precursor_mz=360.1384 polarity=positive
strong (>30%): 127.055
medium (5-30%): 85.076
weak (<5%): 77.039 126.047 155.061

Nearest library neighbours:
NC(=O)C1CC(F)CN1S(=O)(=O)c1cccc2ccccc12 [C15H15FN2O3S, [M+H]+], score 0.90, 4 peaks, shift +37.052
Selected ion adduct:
[M+H]+
Calculate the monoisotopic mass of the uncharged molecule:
359.1304
Formulas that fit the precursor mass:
C13H24F3N3OS2 (-0.5 ppm), C9H23FN7O3PS (+1.8 ppm), C18H21N3O3S (+2.1 ppm), C16H23F2N3S2 (+2.7 ppm), C11H21F3N5O3P (-6.4 ppm); 79 CHNOPSFCl formulas within 10 ppm
Which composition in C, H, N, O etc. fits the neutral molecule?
C18H21N3O3S
Which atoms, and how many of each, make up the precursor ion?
C18H22N3O3S+
Which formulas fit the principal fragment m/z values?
127.055 C10H7+; 85.076 C4H9N2+
Marker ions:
77.039 = phenyl
Calculate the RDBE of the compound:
10
Notes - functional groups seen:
sulfonamide; urea; benzene ring; piperazine
Canonical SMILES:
O=C(NC1CC1)N1CCN(S(=O)(=O)c2ccc3ccccc3c2)CC1
MS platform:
Bruker timsTOF Pro 2
CE:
60 eV
Collision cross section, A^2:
183.2
